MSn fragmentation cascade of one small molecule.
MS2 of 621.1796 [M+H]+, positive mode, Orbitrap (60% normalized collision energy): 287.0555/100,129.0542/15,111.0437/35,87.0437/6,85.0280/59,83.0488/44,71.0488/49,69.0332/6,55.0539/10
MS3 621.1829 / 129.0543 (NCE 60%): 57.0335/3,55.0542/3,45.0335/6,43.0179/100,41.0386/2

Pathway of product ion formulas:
C29H33O15+, minus C23H24O12 gives C6H9O3+
- Molecular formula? C29H32O15
- What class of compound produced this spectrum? Flavonoids / Flavonoid glycosides
- Pathway, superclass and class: Shikimates and Phenylpropanoids > Flavonoids > Flavonols
- In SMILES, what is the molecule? CC(=O)OC1C(O)C(C)OC(Oc2c(-c3ccc(O)cc3)oc3cc(OC4OC(C)C(O)C(O)C4O)cc(O)c3c2=O)C1O
- Known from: Psacalium megaphyllum
